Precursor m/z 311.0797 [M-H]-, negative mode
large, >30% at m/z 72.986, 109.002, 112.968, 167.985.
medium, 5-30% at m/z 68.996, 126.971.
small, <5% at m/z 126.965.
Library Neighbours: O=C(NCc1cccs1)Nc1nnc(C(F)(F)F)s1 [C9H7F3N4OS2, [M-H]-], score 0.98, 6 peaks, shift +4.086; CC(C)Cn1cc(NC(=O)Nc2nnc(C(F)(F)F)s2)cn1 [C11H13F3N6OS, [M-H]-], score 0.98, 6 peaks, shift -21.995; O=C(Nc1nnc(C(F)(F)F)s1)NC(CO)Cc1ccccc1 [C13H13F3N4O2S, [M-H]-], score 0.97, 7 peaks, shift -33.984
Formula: C10H15F3N4O2S
Precursor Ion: C10H14F3N4O2S-
Fragments: 167.985 C3HF3N3S-; 68.996 CF3-
Rdbe: 4
Groups: alcohol; urea; trifluoromethyl
Smiles: CC(C)(O)C(C)(C)NC(=O)Nc1nnc(C(F)(F)F)s1
Instrument: Bruker timsTOF Pro 2
Collision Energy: 60 eV
Ccs: 165.7
